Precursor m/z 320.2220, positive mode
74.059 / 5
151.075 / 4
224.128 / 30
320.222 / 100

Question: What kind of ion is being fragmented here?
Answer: [M+H]+
Question: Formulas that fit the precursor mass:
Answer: C19H29NO3 (-0.1 ppm), C14H30ClN5O (+2.6 ppm), C13H30N5O2P (+3.2 ppm), C16H30FNO4 (-3.6 ppm), C12H26FN7O2 (+4.8 ppm); 7 CHNOPSFCl formulas within 5 ppm
Question: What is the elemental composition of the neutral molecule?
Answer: C19H29NO3
Question: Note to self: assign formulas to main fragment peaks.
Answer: 224.128 C12H18NO3+, 151.075 C9H11O2+, 74.059 C3H8NO+
Question: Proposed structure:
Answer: CCC(=O)c1ccc(OCC(O)CNC2CCCCCC2)cc1
Question: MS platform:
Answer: Orbitrap ID-X
Question: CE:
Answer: NCE 20
